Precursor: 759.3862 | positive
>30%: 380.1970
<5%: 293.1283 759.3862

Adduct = [2M+H]+
Formula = C22H25N3O3
Fragments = 380.1970 C22H26N3O3+
Smiles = Cc1ccc(C(=O)N2CCOCC2)cc1NCC(=O)N1CCc2ccccc21
Name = 1-(2,3-dihydro-1H-indol-1-yl)-2-{[2-methyl-5-(morpholine-4-carbonyl)phenyl]amino}ethan-1-one
Instrument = Bruker timsTOF Pro 2
Collision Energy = 20 eV
Ccs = 271.1
